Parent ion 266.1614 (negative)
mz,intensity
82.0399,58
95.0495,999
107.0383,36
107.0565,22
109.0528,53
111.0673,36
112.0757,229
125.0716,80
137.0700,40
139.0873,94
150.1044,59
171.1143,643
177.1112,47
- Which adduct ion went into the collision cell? [M-H]-
- Mass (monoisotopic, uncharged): 267.1695
- Give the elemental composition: C12H21N5O2
- Looking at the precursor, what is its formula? C12H20N5O2-
- Enter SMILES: CNC(=O)C1(COC)CCCN1Cc1nc(C)n[nH]1
- Which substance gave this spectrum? 2-(methoxymethyl)-N-methyl-1-[(3-methyl-1H-1,2,4-triazol-5-yl)methyl]pyrrolidine-2-carboxamide
- Which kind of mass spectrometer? Bruker timsTOF Pro 2
- Collision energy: 40 eV
- CCS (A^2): 163.8
